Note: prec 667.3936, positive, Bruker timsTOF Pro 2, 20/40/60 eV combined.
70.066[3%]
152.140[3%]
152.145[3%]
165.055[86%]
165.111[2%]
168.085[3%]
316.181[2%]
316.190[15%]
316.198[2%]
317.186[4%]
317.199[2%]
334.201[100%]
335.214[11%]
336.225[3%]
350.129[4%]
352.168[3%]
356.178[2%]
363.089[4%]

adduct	[2M+H]+
formula	C19H27NO4
precursor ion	C38H55N2O8+
groups	amide; alcohol; methoxy; benzene ring; pyrrolidine
smiles	COc1cccc(OC)c1C(=O)N1CCCC1C1CCCCC1O
